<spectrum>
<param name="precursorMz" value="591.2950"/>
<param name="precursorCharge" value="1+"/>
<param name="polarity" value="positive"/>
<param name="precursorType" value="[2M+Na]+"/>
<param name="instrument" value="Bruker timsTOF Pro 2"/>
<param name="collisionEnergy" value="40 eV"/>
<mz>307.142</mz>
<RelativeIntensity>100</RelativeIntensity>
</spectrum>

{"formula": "C17H20N2O2", "fragments": "307.142 C17H20N2NaO2+"}
